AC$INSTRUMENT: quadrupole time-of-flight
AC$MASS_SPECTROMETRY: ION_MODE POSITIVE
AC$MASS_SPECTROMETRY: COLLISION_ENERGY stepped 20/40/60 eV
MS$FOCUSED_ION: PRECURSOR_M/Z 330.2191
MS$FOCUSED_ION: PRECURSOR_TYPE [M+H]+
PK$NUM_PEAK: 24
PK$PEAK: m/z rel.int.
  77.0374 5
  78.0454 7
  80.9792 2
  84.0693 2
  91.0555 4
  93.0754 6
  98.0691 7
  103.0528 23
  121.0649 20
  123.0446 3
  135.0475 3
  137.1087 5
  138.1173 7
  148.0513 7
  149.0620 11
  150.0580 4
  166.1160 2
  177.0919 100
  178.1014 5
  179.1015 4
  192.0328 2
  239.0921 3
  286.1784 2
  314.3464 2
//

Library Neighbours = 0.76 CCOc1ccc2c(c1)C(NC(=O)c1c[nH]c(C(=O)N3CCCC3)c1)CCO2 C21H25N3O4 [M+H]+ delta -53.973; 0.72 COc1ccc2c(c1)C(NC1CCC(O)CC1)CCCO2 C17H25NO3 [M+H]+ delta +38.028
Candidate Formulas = C16H28FN3O3 (+1.1 ppm), C10H29FN7O2P (+4.2 ppm), C19H27N3O2 (+4.5 ppm); 20 CHNOPSFCl formulas within 10 ppm
Formula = C19H27N3O2
Precursor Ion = C19H28N3O2+
Fragments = 177.0919 C11H13O2+, 149.0620 C9H9O2+, 121.0649 C8H9O+
Groups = secondary amine; benzene ring; pyrazole
Smiles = CCOc1ccc2c(c1)C(NCc1cnn(CC(C)C)c1)CCO2
